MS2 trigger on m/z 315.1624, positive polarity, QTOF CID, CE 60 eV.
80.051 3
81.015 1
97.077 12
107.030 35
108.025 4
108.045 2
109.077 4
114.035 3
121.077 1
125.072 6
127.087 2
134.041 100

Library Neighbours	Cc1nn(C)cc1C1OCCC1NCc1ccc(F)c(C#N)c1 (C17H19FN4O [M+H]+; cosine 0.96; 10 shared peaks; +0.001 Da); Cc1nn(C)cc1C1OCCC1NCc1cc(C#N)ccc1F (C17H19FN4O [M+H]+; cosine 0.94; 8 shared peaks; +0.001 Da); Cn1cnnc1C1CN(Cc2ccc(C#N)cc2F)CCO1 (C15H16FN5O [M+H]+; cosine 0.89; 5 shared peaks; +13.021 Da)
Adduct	[M+H]+
Formula	C17H19FN4O
Smiles	Cc1nn(C)cc1C1OCCC1NCc1cccc(C#N)c1F
